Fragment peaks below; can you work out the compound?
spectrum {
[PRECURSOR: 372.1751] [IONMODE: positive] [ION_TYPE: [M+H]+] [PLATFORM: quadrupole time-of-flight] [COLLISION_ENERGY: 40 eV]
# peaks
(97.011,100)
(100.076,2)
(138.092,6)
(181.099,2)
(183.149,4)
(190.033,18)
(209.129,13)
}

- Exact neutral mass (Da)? 371.1667
- What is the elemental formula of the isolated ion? C20H26N3O2S+
- Fragment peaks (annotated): 209.129 C11H17N2O2+, 190.033 C10H8NOS+, 97.011 C5H5S+
- Assignment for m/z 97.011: C5H5S+
- Which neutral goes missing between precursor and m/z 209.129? C9H9NS
- Chemical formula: C20H25N3O2S
- Unsaturation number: 10
- Please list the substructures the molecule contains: amide; lactam; piperidine; thiophene
- Compound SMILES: O=C(c1cccn1Cc1cccs1)N1CCC(N2CCCCC2=O)CC1
